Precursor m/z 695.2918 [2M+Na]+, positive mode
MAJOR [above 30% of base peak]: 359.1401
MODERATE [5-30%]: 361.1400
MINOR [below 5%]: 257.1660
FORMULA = C17H24N2O3S
PRECURSOR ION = C34H48N4NaO6S2+
FRAGMENTS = 359.1401 C17H24N2NaO3S+
INSTRUMENT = Bruker timsTOF Pro 2
COLLISION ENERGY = 20/40/60 eV combined
CCS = 263.9
